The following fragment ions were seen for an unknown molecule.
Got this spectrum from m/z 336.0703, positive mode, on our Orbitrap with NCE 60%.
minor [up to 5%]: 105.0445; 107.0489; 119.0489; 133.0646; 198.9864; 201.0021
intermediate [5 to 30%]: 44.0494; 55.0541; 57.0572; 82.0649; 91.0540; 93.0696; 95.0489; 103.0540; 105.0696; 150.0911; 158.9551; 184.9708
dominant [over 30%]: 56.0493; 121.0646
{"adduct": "[M+H]+", "fragments": "150.0911 C9H12NO+, 121.0646 C8H9O+, 56.0493 C3H6N+", "formula": "C15H18BrN3O", "smiles": "Brc1cnn(CC2CN(CCOc3ccccc3)C2)c1"}
